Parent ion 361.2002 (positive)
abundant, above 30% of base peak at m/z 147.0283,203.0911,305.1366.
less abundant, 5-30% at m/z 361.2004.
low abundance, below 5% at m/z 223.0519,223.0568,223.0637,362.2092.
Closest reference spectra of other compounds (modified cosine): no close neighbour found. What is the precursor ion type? [M+Na]+. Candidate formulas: C20H26N4O (+0.9 ppm), C17H27FN4O2 (-2.4 ppm), C15H26F4N4 (+4.8 ppm), C20H31FOS (+8.9 ppm); 26 CHNOPSFCl formulas within 10 ppm. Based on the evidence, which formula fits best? C20H26N4O. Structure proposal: C(C)(C)(C)n1cnc(C(=O)N2CC3(CCCC3)C2c2ccccc2)n1. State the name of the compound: 2-(1-tert-butyl-1H-1,2,4-triazole-3-carbonyl)-1-phenyl-2-azaspiro[3.4]octane. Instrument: Bruker timsTOF Pro 2. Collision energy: 40 eV. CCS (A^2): 194.1.
